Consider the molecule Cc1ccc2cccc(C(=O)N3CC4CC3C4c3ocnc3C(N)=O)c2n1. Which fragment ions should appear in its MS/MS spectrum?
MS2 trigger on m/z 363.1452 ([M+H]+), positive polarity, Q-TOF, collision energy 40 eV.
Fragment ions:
LARGE, above 30% of base peak at m/z 170.0604.
MEDIUM, 5-30% at m/z 142.0654; 115.0547.
SMALL, below 5% at m/z 134.0238.
Collision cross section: 174.8
